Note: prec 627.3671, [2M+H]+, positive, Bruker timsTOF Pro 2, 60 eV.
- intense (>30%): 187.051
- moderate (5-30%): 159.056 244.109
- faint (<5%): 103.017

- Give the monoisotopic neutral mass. 313.1790
- Which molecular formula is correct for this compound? C18H23N3O2
- Fragmentation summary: 244.109 C13H14N3O2+, 187.051 C10H7N2O2+, 159.056 C9H7N2O+
- Sum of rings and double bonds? 9
- Suggested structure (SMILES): Cc1noc(-c2ccc(C(=O)N(C3CC3)C(C)C(C)C)cc2)n1
